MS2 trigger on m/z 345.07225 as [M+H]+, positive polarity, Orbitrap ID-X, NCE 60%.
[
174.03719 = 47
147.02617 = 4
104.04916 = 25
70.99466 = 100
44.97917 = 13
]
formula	C17H16N2O2S2
fragments	174.03719 C10H8NS+
groups	sulfonamide, benzene ring, thiazole
smiles	Cc1ccc(S(=O)(=O)NCc2csc(-c3ccccc3)n2)cc1
